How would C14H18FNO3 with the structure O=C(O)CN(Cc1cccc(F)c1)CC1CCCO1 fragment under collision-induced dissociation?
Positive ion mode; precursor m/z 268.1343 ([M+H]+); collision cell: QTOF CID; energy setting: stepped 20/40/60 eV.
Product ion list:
83.030/165 85.066/22 [C5H9O+] 109.045/1000 [C7H6F+] 114.092/21 [C6H12NO+] 158.082/22 [C7H12NO3+] 222.130/202 [C13H17FNO+] 240.140/38 [C13H19FNO2+] 268.135/246 [C14H19FNO3+]
Ion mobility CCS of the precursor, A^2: 158.3
